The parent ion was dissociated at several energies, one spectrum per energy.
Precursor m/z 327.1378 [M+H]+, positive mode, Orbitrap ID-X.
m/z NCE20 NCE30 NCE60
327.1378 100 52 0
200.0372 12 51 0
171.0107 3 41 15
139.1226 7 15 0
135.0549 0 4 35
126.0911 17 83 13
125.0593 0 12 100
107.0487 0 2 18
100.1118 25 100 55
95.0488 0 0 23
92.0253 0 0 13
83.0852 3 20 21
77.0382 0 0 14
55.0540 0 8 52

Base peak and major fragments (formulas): 200.0372 C8H10NO3S+; 171.0107 C7H7O3S+; 139.1226 C8H15N2+; 126.0911 C7H12NO+; 107.0487 C7H7O+; 100.1118 C6H14N+; 95.0488 C6H7O+; 92.0253 C6H4O+. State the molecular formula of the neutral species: C15H22N2O4S. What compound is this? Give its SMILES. c1(S(=O)(=O)NCC(=O)N2CCCCC2C)cccc(OC)c1.
